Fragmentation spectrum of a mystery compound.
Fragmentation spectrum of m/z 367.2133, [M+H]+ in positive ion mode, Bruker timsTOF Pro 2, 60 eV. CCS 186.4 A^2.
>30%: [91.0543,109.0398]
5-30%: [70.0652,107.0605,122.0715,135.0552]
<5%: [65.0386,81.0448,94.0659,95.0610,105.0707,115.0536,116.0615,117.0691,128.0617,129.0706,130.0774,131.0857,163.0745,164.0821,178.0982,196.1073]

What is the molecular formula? C21H26N4O2. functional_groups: amide; benzene ring; pyrazole. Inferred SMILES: Cc1cc(C(=O)N(C)C2CN(C(=O)CC3CC3Cc3ccccc3)C2)[nH]n1.
